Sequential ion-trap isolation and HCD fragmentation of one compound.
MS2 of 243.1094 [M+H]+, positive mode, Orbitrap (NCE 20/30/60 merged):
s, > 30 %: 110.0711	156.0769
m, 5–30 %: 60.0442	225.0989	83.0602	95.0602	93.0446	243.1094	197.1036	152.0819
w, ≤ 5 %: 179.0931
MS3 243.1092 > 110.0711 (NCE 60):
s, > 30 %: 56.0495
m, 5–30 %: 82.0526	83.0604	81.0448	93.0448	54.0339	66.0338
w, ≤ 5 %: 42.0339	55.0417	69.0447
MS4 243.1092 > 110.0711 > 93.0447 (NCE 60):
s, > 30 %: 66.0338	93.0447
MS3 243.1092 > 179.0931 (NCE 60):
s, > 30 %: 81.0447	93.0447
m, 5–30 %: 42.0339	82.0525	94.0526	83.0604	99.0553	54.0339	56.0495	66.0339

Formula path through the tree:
C9H15N4O4+ -(C4H7NO4)-> C5H8N3+ -(H3N)-> C5H5N2+
C9H15N4O4+ -(CH4O3)-> C8H11N4O+
{"formula": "C9H14N4O4", "class": "Organic acids and derivatives > Carboxylic acids and derivatives > Amino acids, peptides, and analogues", "smiles": "NC(CO)C(=O)NC(Cc1cnc[nH]1)C(=O)O", "name": "Ser-His"}
